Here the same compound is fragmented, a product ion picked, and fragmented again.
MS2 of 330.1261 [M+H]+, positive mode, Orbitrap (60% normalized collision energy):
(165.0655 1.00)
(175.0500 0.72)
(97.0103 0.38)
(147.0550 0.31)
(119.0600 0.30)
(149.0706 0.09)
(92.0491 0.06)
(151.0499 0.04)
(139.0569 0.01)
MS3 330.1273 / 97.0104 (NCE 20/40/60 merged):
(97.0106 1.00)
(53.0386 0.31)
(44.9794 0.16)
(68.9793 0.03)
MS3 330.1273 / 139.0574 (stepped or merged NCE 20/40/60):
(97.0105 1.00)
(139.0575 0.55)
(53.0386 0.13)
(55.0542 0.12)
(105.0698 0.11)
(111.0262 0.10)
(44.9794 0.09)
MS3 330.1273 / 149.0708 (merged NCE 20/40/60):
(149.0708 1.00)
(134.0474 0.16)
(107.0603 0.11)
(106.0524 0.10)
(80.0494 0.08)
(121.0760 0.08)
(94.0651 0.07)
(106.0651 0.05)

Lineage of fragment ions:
C17H20N3O2S+, minus C12H15N3O2 gives C5H5S+
C17H20N3O2S+, minus C9H9N3O2 gives C8H11S+
C17H20N3O2S+, minus C9H11NOS gives C8H9N2O+
1. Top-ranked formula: C17H19N3O2S
2. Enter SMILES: CC(CNC(=O)c1ccc2[nH]c(=O)n(C)c2c1)Cc1cccs1
